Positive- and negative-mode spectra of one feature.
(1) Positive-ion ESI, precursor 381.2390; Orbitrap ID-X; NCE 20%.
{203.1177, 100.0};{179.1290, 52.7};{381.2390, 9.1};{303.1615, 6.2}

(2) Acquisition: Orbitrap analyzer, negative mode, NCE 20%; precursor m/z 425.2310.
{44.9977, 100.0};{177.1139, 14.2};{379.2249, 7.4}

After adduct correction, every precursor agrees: 380.2317 from 381.2390 as [M+H]+; 380.2328 from 425.2310 as [M+HCOO]-.
Question: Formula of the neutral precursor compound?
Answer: C21H28N6O
Question: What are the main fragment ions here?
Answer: from the [M+H]+ precursor, 203.1177 C12H15N2O+, 179.1290 C9H15N4+
Question: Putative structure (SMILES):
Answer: Cc1nccc(N2CCN(C(=O)NC3CCCN(c4ccccc4)C3)CC2)n1
